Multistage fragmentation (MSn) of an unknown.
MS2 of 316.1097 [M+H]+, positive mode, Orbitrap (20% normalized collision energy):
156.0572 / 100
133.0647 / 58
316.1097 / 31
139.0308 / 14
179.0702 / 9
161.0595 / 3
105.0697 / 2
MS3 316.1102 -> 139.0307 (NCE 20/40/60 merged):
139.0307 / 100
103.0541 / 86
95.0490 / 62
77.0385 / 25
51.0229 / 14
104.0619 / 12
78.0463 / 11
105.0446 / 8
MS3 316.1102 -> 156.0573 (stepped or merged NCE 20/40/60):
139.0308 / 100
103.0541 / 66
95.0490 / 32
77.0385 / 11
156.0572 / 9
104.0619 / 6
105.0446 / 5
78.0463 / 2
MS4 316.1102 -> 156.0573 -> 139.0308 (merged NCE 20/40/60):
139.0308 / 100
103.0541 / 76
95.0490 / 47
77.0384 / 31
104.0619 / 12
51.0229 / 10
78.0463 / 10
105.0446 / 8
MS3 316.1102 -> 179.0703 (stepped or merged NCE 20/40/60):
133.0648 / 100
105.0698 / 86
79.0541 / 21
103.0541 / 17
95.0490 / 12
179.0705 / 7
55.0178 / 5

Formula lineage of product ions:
C18H19ClNO2+ -(C10H11NO2)-> C8H8Cl+
C18H19ClNO2+ -(C10H8O2)-> C8H11ClN+ -(H3N)-> C8H8Cl+
Formula: C18H18ClNO2
Smiles: O=C(NCCc1cccc(Cl)c1)C1COc2ccccc2C1
